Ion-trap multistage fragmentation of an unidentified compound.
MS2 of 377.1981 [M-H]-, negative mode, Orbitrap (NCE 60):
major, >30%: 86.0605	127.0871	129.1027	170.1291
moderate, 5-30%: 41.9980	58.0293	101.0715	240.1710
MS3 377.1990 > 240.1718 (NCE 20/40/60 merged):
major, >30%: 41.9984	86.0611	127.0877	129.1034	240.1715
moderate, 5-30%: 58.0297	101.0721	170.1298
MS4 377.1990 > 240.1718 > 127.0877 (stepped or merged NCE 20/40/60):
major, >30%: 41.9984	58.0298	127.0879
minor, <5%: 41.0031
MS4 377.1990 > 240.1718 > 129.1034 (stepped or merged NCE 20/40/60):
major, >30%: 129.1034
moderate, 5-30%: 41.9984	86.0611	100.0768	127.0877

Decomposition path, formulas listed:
C19H26FN4O3- -(C7H4FNO)-> C12H22N3O2- -(C6H11NO)-> C6H11N2O-
C19H26FN4O3- -(C7H4FNO)-> C12H22N3O2- -(C6H9NO)-> C6H13N2O-
Formula	C19H27FN4O3
Smiles	CC(C)C(=O)NCCNC(=O)C1CCCN(C(=O)Nc2ccccc2F)C1
